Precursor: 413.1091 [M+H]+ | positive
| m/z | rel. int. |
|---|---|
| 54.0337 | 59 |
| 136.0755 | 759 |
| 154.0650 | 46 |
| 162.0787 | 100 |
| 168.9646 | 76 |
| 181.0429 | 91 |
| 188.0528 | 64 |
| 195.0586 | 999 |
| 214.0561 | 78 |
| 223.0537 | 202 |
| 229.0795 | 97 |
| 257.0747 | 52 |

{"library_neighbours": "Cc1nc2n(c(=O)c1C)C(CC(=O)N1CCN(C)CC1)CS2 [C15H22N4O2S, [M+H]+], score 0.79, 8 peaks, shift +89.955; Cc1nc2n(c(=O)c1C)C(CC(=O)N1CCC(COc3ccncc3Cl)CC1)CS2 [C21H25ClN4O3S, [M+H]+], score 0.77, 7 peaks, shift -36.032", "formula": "C20H20N4O2S2", "smiles": "C1Sc2nc(C)c(C)c(=O)n2C1CC(=O)Nc1ccccc1-c1csc(C)n1", "instrument": "Orbitrap ID-X", "collision_energy": "NCE 60"}
